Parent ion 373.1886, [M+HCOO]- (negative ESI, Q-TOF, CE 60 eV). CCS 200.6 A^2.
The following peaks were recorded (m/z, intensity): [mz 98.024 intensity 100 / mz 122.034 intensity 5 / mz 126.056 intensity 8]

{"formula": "C18H24N4O2", "rdbe": "9", "smiles": "Cc1ccc(C)c(-n2ncc(NC(=O)NC3(CO)CCC3)c2C)c1"}
